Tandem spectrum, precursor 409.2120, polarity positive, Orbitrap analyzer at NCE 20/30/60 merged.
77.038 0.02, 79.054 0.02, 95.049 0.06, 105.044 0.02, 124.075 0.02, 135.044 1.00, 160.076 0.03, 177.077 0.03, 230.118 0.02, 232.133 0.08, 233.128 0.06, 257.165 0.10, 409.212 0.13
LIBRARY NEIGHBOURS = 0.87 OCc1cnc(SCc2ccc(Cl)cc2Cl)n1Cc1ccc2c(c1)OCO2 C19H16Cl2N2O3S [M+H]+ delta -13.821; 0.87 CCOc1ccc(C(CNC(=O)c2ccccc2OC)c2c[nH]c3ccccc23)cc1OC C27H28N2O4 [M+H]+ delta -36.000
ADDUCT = [M+H]+
NEUTRAL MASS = 408.2049
CANDIDATE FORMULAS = C24H28N2O4 (-0.5 ppm), C18H34Cl2N4O2 (-2.8 ppm), C17H33FN4O2S2 (+4.5 ppm); 50 CHNOPSFCl formulas within 5 ppm
FORMULA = C24H28N2O4
FRAGMENTS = 257.165 C16H21N2O+, 233.128 C13H17N2O2+, 232.133 C14H18NO2+, 135.044 C8H7O2+, 95.049 C6H7O+
SMILES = COc1ccccc1C(=O)N1CCC(COc2ccccc2C(=O)NC2CC2)CC1
